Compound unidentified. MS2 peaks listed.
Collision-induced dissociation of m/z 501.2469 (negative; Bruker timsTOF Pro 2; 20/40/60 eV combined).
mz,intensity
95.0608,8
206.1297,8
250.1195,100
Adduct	[2M-H]-
Formula	C12H17N3O3
Smiles	Cc1c(C(=O)NC2(C(=O)O)CCCC2)cnn1C
